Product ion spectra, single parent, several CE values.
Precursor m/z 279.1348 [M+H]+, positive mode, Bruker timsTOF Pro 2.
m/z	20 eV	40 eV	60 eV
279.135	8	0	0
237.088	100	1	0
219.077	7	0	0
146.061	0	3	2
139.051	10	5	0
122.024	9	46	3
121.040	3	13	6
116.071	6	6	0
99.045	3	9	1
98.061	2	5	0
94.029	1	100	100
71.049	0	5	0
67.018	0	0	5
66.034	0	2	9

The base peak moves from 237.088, C11H13N2O4+, at the lowest energy to 94.029, C5H4NO+, at the highest.
- Major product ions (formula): 237.088 C11H13N2O4+; 139.051 C6H7N2O2+; 122.024 C6H4NO2+; 121.040 C6H5N2O+; 94.029 C5H4NO+
- Neutral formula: C14H18N2O4
- Report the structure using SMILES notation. CC(C)Oc1cccnc1C(=O)NC1CC(C(=O)O)C1
- So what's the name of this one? (1s,3s)-3-[3-(propan-2-yloxy)pyridine-2-amido]cyclobutane-1-carboxylic acid
